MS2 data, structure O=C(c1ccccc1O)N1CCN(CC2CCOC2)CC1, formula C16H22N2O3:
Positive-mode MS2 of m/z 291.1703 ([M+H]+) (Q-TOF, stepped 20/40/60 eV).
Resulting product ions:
65.0391 | 6% C5H5+
70.0656 | 3% C4H8N+
84.0686 | 2% C4H8N2+
93.0338 | 15% C6H5O+
99.0921 | 16% C5H11N2+
121.0289 | 92% C7H5O2+
171.1498 | 100% C9H19N2O+
291.1705 | 41% C16H23N2O3+
CCS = 169.7
